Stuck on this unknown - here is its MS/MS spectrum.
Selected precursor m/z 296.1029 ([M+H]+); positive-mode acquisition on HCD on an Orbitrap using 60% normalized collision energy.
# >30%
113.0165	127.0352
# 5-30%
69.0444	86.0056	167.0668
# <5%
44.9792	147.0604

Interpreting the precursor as [M+H]+ gives M = 296.1029 - 1.0073, i.e. 295.0956 Da.
Formula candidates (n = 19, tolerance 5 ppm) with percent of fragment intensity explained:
C14H15F2N3S +0.5 ppm, 100%
C8H17N5O5S +2.0 ppm, 99%
C9H13N9OS -2.6 ppm, 100%
C11H16F3N3OS -3.4 ppm, 99%
C11H22ClN3S2 +4.3 ppm, 99%
Equally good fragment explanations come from C14H15F2N3S and C9H13N9OS. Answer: C14H15F2N3S, with +0.5 ppm error and RDBE 8.
Diagnostic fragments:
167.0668 C10H9F2+, loss of C4H7N3S
127.0352 C7H5F2+, loss of C7H11N3S
113.0165 C4H5N2S+, loss of C10H11F2N
Product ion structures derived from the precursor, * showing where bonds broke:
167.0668 *C1CCc2c(F)cc(F)cc2C1
113.0165 *Cc1c[nH]c(=S)n1*
The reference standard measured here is Nepicastat, C14H15F2N3S, NCc1c[nH]c(=S)n1C1CCc2c(F)cc(F)cc2C1.
